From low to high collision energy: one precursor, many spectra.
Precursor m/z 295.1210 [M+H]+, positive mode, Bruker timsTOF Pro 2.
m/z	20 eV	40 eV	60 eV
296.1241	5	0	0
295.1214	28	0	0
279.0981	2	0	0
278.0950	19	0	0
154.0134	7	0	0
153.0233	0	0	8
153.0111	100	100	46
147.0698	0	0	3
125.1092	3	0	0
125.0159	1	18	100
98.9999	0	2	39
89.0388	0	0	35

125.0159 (C7H6Cl+) becomes the base peak at high energy, while 153.0111 (C8H6ClO+) holds that role at low energy.
Q: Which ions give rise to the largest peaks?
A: 278.0950 C15H17ClNO2+; 153.0111 C8H6ClO+; 125.0159 C7H6Cl+; 89.0388 C7H5+
Q: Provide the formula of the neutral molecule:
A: C15H19ClN2O2
Q: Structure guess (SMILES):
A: N1(C(=O)c2ccc(C)cc2Cl)CCCC(CC(N)=O)C1
Q: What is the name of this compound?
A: 2-[1-(2-chloro-4-methylbenzoyl)piperidin-3-yl]acetamide
